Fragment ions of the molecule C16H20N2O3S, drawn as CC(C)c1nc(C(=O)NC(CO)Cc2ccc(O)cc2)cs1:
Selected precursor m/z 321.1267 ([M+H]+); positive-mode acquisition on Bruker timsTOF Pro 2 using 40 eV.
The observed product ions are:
- HIGH (over 30%): 154.0330 [C7H8NOS+],107.0497 [C7H7O+]
- MID (5 to 30%): 133.0653 [C9H9O+],126.0379 [C6H8NS+]
- LOW (up to 5%): 105.0710 [C8H9+],83.9908 [C3H2NS+],172.0434,77.0395 [C6H5+],153.0488 [C7H9N2S+],121.0654 [C8H9O+]
CCS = 174.0
